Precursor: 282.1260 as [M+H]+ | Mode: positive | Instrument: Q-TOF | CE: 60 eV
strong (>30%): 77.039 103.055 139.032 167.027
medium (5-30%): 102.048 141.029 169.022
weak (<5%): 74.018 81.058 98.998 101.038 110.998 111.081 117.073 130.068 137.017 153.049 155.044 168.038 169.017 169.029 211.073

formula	C15H20ClNO2
smiles	Cc1cc(Cl)c(C(=O)N2CCC(CCO)C2)cc1C
